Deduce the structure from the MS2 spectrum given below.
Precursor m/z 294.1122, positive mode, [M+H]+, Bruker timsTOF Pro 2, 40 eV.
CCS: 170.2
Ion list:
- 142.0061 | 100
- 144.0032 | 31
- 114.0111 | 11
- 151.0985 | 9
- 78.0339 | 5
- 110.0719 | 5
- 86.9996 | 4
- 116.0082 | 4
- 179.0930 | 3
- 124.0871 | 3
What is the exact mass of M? 293.1043. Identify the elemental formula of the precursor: C13H17ClN5O+. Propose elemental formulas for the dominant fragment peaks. 151.0985 C7H11N4+; 142.0061 C6H5ClNO+; 114.0111 C5H5ClN+; 110.0719 C5H8N3+; 78.0339 C5H4N+. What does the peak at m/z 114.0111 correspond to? C5H5ClN+. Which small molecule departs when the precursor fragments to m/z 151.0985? C6H6ClNO. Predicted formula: C13H16ClN5O. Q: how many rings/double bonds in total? 8. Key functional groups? amide; aryl chloride. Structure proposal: n12c(CC)nnc1CN(C(=O)c1cc(Cl)cn1C)CC2. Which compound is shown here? 4-chloro-2-{3-ethyl-5H,6H,7H,8H-[1,2,4]triazolo[4,3-a]pyrazine-7-carbonyl}-1-methyl-1H-pyrrole.
